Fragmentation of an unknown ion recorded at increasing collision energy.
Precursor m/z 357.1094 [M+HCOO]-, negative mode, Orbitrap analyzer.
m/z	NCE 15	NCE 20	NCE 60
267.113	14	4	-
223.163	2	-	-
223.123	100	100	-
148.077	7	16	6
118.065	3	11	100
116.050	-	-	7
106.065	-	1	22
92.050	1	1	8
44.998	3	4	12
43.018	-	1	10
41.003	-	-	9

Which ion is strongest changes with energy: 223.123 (C15H15N2-) at the low end, 118.065 (C8H8N-) at the high end.
FORMULA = C17H16N2O4
SMILES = O=C(Nc1ccccc1)OCC1CN(c2ccccc2)C(=O)O1
